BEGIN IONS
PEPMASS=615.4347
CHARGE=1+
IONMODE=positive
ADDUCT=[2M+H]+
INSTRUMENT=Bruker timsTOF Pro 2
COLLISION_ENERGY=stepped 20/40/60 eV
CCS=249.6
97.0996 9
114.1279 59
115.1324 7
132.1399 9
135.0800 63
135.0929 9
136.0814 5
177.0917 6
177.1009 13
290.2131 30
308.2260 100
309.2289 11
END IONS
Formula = C18H29NO3
Groups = amide; alcohol; methoxy; benzene ring
Smiles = CCC(NC(=O)CC(C)c1ccccc1OC)C(O)C(C)C
